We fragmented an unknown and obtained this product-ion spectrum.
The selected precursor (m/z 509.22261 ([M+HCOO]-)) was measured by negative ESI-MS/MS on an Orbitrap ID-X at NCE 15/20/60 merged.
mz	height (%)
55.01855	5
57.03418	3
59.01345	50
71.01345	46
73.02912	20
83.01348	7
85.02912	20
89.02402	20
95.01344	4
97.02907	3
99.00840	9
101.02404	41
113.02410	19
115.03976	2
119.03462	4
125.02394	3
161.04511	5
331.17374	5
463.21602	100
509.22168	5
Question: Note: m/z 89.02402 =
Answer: C3H5O3-
Question: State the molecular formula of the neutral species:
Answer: C21H36O11
Question: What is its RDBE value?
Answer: 4
Question: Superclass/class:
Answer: Carbohydrates and carbohydrate conjugates
Question: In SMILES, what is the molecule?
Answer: C1(COC2OCC(O)(CO)C2O)OC(OC2CC3(C)CCC2C(C)(C)O3)C(O)C(O)C1O
